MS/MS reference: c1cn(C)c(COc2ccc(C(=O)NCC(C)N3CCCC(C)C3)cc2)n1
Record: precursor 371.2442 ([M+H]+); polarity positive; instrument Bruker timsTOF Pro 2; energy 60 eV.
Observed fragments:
215.082 168 C12H11N2O2+
214.098 26 C12H12N3O+
187.087 302 C11H11N2O+
186.079 26 C11H10N2O+
178.087 28 C10H12NO2+
172.064 27 C10H8N2O+
170.084 33 C11H10N2+
159.092 154 C10H11N2+
140.144 28 C9H18N+
133.029 93 C8H5O2+
126.128 27 C8H16N+
121.029 128 C7H5O2+
120.021 26
105.034 21 C7H5O+
95.061 999 C5H7N2+
81.045 30 C4H5N2+
Collision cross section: 201.7
